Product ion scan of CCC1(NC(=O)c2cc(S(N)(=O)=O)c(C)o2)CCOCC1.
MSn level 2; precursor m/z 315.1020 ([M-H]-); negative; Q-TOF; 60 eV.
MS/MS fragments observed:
61.970;10 [NOS-]
63.963;13 [O2S-]
77.966;13 [NO2S-]
79.981;100 [H2NO2S-]
81.034;4 [C5H5O-]
94.030;3 [C5H4NO-]
